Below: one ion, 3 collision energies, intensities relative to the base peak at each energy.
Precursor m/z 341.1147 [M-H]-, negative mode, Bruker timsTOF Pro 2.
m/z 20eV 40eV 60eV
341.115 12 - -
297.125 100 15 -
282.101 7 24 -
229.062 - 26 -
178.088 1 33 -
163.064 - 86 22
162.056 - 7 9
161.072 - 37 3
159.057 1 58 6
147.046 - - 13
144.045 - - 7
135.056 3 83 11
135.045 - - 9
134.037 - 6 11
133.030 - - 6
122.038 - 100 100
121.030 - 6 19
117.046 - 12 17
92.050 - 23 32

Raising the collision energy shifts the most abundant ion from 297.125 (C17H17N2O3-) to 122.038 (C7H6O2-).
Write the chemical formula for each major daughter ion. 297.125 C17H17N2O3-, 282.101 C16H14N2O3-, 178.088 C10H12NO2-, 163.064 C9H9NO2-, 161.072 C9H9N2O-, 159.057 C9H7N2O-, 147.046 C9H7O2-, 135.056 C7H7N2O-. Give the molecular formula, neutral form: C18H18N2O5. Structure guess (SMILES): COc1cccc2c1OCC(NC(=O)c1ccc(C(=O)O)c(C)n1)C2.
